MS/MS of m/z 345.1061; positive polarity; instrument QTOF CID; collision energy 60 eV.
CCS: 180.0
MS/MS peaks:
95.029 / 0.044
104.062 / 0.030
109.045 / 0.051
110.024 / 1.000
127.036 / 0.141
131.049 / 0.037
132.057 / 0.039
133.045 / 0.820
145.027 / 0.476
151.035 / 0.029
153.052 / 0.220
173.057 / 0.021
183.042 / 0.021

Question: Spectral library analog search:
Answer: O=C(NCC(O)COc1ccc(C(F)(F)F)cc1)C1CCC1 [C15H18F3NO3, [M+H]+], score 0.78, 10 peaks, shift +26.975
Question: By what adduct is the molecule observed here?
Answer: [M+H]+
Question: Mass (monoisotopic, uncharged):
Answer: 344.0984
Question: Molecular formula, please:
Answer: C15H15F3N2O4
Question: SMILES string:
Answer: FC(F)(F)c1ccc(OCC(O)CNC(=O)c2cc(C)on2)cc1
